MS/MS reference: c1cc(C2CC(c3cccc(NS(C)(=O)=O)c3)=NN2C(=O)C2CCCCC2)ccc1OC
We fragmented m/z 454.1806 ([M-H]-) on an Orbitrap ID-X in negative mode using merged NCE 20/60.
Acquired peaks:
#	mz	Rel. Int. %	ion
1	454.1789	100	C24H28N3O4S-
2	195.0218	36	C8H7N2O2S-
3	76.9695	32	CHO2S-
4	117.0448	22	C7H5N2-
5	334.0184	16
6	290.0282	8
7	126.0914	7	C7H12NO-
8	63.9617	6	O2S-
9	320.1054	5
10	131.0604	5	C8H7N2-
11	115.0293	5	C7H3N2-
